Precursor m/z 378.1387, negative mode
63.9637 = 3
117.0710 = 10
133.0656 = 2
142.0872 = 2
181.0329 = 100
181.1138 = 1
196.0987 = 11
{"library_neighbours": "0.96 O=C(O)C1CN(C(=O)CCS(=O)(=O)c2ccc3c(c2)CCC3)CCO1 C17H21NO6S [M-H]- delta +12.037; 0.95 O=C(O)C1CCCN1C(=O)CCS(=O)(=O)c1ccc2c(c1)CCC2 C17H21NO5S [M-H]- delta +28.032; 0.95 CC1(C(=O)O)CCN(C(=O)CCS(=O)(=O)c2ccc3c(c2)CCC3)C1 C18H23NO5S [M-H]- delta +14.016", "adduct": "[M-H]-", "neutral_mass": "379.1453", "formula": "C19H25NO5S", "smiles": "CC1(C(=O)O)CCN(C(=O)CCS(=O)(=O)c2ccc3c(c2)CCC3)CC1", "instrument": "Bruker timsTOF Pro 2", "collision_energy": "40 eV", "ccs": "181.4"}
